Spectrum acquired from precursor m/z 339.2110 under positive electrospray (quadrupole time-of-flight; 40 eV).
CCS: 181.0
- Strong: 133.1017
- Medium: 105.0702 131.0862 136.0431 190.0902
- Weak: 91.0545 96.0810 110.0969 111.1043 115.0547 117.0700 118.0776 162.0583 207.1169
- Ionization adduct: [M+H]+
- Which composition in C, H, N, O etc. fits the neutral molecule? C18H30N2O2S
- Which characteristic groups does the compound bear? sulfone; secondary amine; tertiary amine; benzene ring; piperidine
- What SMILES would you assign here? Cc1cc(C)cc(C(C)NC2CCN(CCS(C)(=O)=O)CC2)c1
